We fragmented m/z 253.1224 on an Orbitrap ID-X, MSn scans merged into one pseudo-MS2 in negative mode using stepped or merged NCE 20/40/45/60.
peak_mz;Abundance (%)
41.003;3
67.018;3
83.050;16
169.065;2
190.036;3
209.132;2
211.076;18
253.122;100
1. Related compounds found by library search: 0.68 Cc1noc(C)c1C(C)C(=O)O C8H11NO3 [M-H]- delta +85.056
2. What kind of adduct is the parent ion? [M-H]-
3. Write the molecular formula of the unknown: C17H18O2
4. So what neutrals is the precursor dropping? C3H6 (propene) to 211.076
5. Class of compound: Stilbenes
6. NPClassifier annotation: Shikimates and Phenylpropanoids; Stilbenoids; Monomeric stilbenes
7. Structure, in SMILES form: C(=Cc1cc(O)c(C(C)C)c(O)c1)c1ccccc1
8. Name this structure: Benvitimod
